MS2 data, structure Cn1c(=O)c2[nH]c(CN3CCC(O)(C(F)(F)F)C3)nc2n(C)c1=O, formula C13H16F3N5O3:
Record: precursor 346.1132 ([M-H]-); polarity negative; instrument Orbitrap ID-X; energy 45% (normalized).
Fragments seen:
abundant (>30%)	68.9952 [CF3-], 192.0646, 193.0724 [C8H9N4O2-], 276.1095 [C12H14N5O3-]
less abundant (5-30%)	178.0491, 220.0835 [C9H10N5O2-], 346.1123 [C13H15F3N5O3-]
low abundance (<5%)	177.0417 [C7H5N4O2-]
